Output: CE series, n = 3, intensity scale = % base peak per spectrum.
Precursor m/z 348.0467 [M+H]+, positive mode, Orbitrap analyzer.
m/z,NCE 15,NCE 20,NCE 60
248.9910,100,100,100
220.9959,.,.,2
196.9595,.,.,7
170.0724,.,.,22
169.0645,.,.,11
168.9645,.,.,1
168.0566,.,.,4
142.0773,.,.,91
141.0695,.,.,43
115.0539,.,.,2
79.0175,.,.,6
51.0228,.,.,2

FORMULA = C14H14BrN5O
SMILES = Cc1cc(-c2ccc(CNc3nnnn3C)o2)ccc1Br
